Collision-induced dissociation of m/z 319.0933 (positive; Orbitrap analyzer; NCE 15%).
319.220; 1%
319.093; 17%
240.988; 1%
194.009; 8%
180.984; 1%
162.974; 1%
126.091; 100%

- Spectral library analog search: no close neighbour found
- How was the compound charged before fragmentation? [M+H]+
- Monoisotopic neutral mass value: 318.0861
- Elemental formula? C16H18N2OS2
- What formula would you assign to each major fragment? 194.009 C9H8NS2+; 126.091 C7H12NO+
- Single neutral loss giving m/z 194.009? C7H11NO
- Annotated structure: O=C(CCSc1nc(-c2ccccc2)cs1)N1CCCC1
